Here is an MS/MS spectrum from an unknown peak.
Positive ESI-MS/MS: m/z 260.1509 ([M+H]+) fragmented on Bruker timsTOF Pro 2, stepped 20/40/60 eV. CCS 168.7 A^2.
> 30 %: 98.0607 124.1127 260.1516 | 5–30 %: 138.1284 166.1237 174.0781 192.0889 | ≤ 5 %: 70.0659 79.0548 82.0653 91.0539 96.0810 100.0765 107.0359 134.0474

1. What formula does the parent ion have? C13H18N5O+
2. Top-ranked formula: C13H17N5O
3. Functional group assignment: amide; nitrile
4. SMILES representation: N#Cc1ncn(CC(=O)N(C2CCCC2)C2CC2)n1
5. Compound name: 2-(3-cyano-1H-1,2,4-triazol-1-yl)-N-cyclopentyl-N-cyclopropylacetamide
